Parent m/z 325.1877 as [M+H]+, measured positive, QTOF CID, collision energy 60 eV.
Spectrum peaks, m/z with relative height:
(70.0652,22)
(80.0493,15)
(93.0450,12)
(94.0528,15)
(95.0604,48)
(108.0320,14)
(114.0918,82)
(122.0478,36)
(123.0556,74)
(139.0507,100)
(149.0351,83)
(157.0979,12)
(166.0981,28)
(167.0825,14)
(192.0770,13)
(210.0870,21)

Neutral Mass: 324.1798
Precursor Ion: C15H25N4O4+
Fragments: 166.0981 C8H12N3O+; 149.0351 C7H5N2O2+; 139.0507 C6H7N2O2+; 123.0556 C6H7N2O+; 122.0478 C6H6N2O+; 114.0918 C6H12NO+; 95.0604 C5H7N2+; 70.0652 C4H8N+
Formula: C15H24N4O4
Rdbe: 6
Groups: ester; tertiary amine; urea; morpholine
Name: ethyl 1-methyl-4-({[2-(morpholin-4-yl)ethyl]carbamoyl}amino)-1H-pyrrole-2-carboxylate
Smiles: CCOC(=O)c1cc(NC(=O)NCCN2CCOCC2)cn1C
